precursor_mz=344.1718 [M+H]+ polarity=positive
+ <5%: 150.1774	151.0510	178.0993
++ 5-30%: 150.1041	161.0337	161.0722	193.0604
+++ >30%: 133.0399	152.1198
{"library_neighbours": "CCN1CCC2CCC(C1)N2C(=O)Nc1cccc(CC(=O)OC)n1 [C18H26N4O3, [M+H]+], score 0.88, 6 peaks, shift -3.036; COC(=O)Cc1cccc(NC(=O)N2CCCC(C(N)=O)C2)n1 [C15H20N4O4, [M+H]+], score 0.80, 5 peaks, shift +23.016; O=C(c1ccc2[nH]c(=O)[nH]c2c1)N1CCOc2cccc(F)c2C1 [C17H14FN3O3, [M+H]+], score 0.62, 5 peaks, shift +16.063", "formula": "C17H21N5O3", "smiles": "C1CN(C(=O)Nc2cccc(CC(=O)OC)n2)CCC1c1c[nH]cn1", "instrument": "Bruker timsTOF Pro 2", "collision_energy": "40 eV", "ccs": "186.0"}
